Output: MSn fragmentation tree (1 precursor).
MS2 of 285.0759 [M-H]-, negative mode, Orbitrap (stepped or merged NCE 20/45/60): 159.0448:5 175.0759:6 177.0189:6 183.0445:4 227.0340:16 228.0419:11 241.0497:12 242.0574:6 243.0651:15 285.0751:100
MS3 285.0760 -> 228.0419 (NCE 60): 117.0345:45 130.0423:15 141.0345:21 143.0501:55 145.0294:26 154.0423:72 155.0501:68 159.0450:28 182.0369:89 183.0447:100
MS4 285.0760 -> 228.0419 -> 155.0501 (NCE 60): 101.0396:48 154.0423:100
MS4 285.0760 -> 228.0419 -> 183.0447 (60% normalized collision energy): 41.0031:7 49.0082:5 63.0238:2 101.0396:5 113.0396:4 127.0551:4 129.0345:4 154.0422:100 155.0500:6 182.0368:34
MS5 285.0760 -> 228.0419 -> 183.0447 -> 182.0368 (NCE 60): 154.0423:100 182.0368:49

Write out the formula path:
C16H13O5- -(C3H5O)-> C13H8O4- -(CHO2)-> C12H7O2- -(H)-> C12H6O2-
Q: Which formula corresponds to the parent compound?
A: C16H14O5
Q: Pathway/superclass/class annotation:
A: Shikimates and Phenylpropanoids / Flavonoids
Q: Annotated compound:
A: (4R)-5,7-dihydroxy-4-(4-methoxyphenyl)-3,4-dihydro-2H-1-benzopyran-2-one
Q: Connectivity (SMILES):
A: COc1ccc(C2CC(=O)Oc3cc(O)cc(O)c32)cc1
Q: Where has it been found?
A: Persicaria perfoliata
